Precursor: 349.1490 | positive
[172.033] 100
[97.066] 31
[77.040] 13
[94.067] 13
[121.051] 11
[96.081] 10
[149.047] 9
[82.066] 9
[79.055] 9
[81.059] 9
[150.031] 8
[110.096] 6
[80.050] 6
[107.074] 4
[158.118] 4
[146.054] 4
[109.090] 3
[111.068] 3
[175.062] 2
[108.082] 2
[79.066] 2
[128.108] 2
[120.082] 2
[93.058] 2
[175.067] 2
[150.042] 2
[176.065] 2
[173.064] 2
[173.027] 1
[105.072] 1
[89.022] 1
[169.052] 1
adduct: [M+H]+
formula: C14H19F3N4O3
precursor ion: C14H20F3N4O3+
fragments: 121.051 C5H5N4+; 97.066 C6H9O+; 96.081 C6H10N+
smiles: Cn1cc(NC(=O)N2CCOC3(CCOCC3)C2)c(C(F)(F)F)n1
instrument: Bruker timsTOF Pro 2
collision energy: 60 eV
ccs: 176.2
